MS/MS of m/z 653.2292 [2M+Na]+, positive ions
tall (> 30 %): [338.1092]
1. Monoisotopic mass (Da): 315.1195
2. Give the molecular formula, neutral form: C14H16F3N3O2
3. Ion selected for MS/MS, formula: C28H32F6N6NaO4+
4. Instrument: Bruker timsTOF Pro 2
5. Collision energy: 40 eV
6. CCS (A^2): 241.0
